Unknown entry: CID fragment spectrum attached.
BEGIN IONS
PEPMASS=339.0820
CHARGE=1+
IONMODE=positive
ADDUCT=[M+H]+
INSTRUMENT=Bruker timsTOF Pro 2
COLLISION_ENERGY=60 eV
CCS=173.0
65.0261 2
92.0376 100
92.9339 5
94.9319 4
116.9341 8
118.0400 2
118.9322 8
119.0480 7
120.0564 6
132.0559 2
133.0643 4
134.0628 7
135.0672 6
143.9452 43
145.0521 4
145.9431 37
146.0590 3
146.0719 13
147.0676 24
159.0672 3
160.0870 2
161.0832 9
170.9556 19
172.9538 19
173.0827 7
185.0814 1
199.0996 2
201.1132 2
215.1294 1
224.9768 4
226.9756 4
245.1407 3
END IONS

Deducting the [M+H]+ adduct from the precursor gives 339.0820 - 1.0073 = 338.0747 Da.
Elemental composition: C14H19BrN4O, +1.5 ppm, RDBE 7.
The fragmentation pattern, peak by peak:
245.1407 C13H17N4O+, loss of CH3Br
224.9768 C7H6BrN4+, loss of C7H14O
173.0827 C9H9N4+, loss of C5H11BrO
161.0832 C8H9N4+, loss of C6H11BrO
147.0676 C7H7N4+, loss of C7H13BrO
145.0521 C7H5N4+, loss of C7H15BrO
120.0564 C6H6N3+, loss of C8H14BrNO
Fragment-to-structure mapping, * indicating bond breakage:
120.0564 *c1ccc2nnc(*)n2c1
Top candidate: 1-{6-bromo-[1,2,4]triazolo[4,3-a]pyridin-3-yl}-4-(methoxymethyl)-4-methylpiperidine, C14H19BrN4O, SMILES n1nc2ccc(Br)cn2c1N1CCC(C)(COC)CC1
